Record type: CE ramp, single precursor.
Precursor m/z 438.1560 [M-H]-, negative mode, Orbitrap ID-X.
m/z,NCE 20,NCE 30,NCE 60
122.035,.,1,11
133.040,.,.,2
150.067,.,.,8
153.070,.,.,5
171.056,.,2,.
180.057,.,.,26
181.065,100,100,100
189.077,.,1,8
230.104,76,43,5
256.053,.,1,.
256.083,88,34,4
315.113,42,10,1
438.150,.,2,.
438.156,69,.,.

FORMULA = C25H21N5O3
SMILES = Cc1cc(NC(=O)C2c3ccccc3Oc3ccccc32)n(-c2nc(=O)c3c([nH]2)CCC3)n1
